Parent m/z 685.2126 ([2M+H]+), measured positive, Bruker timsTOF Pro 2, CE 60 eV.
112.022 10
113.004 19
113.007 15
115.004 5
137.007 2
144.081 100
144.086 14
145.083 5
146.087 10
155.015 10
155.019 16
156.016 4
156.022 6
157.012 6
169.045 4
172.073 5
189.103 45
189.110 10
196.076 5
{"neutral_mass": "342.1038", "formula": "C18H18N2O3S", "smiles": "c1(CC(=O)NC(CC(=O)O)c2cccs2)c[nH]c2c(C)cccc12"}
